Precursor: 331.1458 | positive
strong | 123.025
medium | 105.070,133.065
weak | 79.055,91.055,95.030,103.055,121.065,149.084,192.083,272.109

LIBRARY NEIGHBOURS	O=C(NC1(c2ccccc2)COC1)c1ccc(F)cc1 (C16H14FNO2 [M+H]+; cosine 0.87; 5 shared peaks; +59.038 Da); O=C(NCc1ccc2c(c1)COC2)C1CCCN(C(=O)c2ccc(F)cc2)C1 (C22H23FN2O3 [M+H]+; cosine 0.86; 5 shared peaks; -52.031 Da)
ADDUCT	[M+H]+
NEUTRAL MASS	330.1380
CANDIDATE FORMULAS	C18H19FN2O3 (+1.7 ppm), C15H26ClF3S (-3.2 ppm), C13H28ClFN2S2 (+5.7 ppm), C14H15FN8O (+9.8 ppm); 57 CHNOPSFCl formulas within 10 ppm
FORMULA	C18H19FN2O3
FRAGMENTS	123.025 C7H4FO+, 105.070 C8H9+, 95.030 C6H4F+
GROUPS	amide; benzene ring; pyrrolidine; furan; aryl fluoride
SMILES	CC(=O)NCc1ccc(C2CCCN2C(=O)c2ccccc2F)o1
INSTRUMENT	Bruker timsTOF Pro 2
COLLISION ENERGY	40 eV
CCS	168.2
